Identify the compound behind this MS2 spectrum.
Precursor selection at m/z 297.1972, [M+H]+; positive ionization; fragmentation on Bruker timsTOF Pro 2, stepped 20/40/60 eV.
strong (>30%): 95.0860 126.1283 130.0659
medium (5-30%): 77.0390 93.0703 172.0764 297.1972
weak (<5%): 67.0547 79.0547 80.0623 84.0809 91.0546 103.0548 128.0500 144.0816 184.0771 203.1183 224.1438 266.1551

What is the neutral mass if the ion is [M+H]+? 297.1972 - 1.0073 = 296.1899 Da.
Tolerance 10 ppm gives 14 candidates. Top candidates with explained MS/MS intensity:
C16H25FN2O2 -0.3 ppm, 64%
C19H24N2O +3.6 ppm, 100%
C9H22F2N8O +4.9 ppm, 63%
C16H28N2OS -7.8 ppm, 62%
C12H21FN8 +8.8 ppm, 92%
m/z 184.0771 -> C12H10NO+ (from C19H24N2O); no match within C12H21FN8.
Given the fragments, C19H24N2O is the most plausible formula (+3.6 ppm; RDBE 9).
So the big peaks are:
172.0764 C11H10NO+, loss of C8H15N
130.0659 C9H8N+, loss of C10H17NO
126.1283 C8H16N+, loss of C11H9NO
95.0860 C7H11+, loss of C12H14N2O
93.0703 C7H9+, loss of C12H16N2O
91.0546 C7H7+, loss of C12H18N2O; benzyl/tropylium
77.0390 C6H5+, loss of C13H20N2O; phenyl
Likely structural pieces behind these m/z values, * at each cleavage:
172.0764 *C(=O)CCc1ccc2[nH]ccc2c1
130.0659 *Cc1ccc2[nH]ccc2c1
126.1283 *N(C)C(C1CC1)C1CC1
95.0860 *C(C1CC1)C1CC1
Spectrum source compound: c1cc(CCC(=O)N(C)C(C2CC2)C2CC2)cc2cc[nH]c12, C19H24N2O.
